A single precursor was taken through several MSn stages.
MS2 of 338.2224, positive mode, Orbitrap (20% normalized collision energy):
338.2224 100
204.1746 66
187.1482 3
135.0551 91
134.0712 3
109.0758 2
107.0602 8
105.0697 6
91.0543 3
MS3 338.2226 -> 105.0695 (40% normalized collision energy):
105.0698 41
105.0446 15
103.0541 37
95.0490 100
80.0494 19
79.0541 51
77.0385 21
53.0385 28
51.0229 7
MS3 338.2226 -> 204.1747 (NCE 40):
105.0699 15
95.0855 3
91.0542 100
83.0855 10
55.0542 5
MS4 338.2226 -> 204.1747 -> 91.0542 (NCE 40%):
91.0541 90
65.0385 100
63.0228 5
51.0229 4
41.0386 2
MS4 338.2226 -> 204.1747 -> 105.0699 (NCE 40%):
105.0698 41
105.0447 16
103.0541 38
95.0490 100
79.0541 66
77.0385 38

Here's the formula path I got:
C21H28N3O+ -(C13H19N3O)-> C8H9+
C21H28N3O+ -(C7H6N2O)-> C14H22N+ -(C7H15N)-> C7H7+
C21H28N3O+ -(C7H6N2O)-> C14H22N+ -(C6H13N)-> C8H9+
How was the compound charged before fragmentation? [M+H]+. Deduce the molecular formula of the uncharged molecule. C21H27N3O. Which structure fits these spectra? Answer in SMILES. O=C(NCC1(Cc2ccccc2)CCCCC1)C1CC1c1c[nH]cn1.
